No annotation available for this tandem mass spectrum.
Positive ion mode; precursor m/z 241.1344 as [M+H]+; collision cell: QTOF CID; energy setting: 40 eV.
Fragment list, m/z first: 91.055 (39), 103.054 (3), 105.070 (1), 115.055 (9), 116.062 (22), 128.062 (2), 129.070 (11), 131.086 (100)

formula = C15H16N2O
smiles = Cc1ccc(=O)n(Cc2ccc3c(c2)CCC3)n1
name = 2-[(2,3-dihydro-1H-inden-5-yl)methyl]-6-methyl-2,3-dihydropyridazin-3-one
